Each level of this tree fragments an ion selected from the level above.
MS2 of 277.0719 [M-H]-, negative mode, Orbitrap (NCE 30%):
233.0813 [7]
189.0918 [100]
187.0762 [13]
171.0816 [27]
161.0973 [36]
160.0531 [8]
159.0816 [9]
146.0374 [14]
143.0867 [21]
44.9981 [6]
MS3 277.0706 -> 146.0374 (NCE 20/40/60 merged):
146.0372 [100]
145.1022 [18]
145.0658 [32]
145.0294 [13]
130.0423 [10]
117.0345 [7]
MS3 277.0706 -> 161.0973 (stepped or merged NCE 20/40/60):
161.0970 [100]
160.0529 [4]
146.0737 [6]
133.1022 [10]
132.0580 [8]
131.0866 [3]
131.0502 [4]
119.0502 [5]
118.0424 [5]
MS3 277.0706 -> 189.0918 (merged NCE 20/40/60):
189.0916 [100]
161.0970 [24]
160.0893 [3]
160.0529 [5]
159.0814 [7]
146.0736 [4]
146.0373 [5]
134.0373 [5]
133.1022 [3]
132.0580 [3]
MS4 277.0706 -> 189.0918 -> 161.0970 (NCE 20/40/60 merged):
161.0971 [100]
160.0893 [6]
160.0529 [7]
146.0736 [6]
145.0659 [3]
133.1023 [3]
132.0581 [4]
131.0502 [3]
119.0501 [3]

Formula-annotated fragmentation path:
C14H13O6- -(C5H7O4)-> C9H6O2-
C14H13O6- -(C3O5)-> C11H13O-
C14H13O6- -(C2O4)-> C12H13O2- -(CO)-> C11H13O-
Q: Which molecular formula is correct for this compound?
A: C14H14O6
Q: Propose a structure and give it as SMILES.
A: CCC1C(=O)OC23C=CC4C(C(=O)O)=COC(OC12)C43
Q: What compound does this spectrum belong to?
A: beta-Dihydroplumericinic acid
Q: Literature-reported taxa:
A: Himatanthus phagedaenicus
